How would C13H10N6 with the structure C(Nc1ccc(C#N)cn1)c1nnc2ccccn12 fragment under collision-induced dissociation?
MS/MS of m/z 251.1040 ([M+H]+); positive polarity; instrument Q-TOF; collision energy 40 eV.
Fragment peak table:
76.0185  0.03;
78.0345  0.18;
93.0454  0.29;
95.0608  0.10;
103.0296  0.35;
105.0448  0.09;
120.0565  1.00;
130.0408  0.07;
132.0563  0.76
